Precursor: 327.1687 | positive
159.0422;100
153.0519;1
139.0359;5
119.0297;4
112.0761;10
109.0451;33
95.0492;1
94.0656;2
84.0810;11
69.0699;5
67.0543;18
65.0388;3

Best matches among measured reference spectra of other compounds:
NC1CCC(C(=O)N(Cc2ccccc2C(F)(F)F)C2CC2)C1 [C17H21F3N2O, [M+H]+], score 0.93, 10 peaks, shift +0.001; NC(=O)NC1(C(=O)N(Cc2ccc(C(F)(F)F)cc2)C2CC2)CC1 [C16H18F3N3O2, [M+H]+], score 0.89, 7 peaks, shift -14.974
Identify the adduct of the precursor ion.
[M+H]+
State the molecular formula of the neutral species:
C17H21F3N2O
Structure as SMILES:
C1(N(Cc2ccc(C(F)(F)F)cc2)C(=O)C2CCC(N)C2)CC1
Instrument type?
Bruker timsTOF Pro 2
Energy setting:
60 eV
Collision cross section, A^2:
179.0
